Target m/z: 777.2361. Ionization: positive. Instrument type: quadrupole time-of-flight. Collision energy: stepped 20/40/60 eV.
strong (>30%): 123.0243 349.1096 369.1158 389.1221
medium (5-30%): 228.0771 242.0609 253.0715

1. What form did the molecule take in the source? [2M+H]+
2. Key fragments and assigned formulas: 389.1221 C19H16F3N4O2+, 369.1158 C19H15F2N4O2+, 349.1096 C19H14FN4O2+, 228.0771 C12H10N3O2+, 123.0243 C7H4FO+
3. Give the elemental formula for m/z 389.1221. C19H16F3N4O2+
4. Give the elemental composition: C19H15F3N4O2
5. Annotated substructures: amide; benzene ring; pyrazole; aryl fluoride
6. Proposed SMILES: Cc1[nH]nc(C(F)F)c1NC(=O)c1cccc(NC(=O)c2ccc(F)cc2)c1
